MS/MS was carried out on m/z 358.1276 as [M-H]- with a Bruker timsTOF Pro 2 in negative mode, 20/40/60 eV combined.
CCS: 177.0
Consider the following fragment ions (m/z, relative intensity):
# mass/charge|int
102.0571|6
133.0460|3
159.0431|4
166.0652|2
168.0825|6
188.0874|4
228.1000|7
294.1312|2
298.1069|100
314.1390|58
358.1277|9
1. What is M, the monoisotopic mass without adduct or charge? 359.1344
2. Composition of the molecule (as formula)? C17H20F3NO4
3. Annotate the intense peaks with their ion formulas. 314.1390 C16H19F3NO2-, 298.1069 C15H15F3NO2-, 228.1000 C12H13F3N-, 188.0874 C12H11FN-, 159.0431 C8H6F3-, 102.0571 C4H8NO2-
4. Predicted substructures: carboxylic acid; amide; methoxy; benzene ring; trifluoromethyl
5. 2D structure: COC(C)(C(=O)O)C(=O)NC1CCCC1c1ccccc1C(F)(F)F
6. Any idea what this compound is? 2-methoxy-2-methyl-2-({2-[2-(trifluoromethyl)phenyl]cyclopentyl}carbamoyl)acetic acid
